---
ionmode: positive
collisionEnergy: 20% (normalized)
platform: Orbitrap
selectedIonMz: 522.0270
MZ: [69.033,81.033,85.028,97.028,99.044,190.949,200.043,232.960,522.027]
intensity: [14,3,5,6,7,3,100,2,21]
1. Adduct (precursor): [M+H]+
2. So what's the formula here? C20H16Cl2F3N3O4S
3. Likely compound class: Organoheterocyclic compounds > Azoles > Triazoles
4. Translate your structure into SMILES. OCC1OC(Sc2ccc(Cl)c(Cl)c2)C(O)C(n2cc(-c3cc(F)c(F)c(F)c3)nn2)C1O
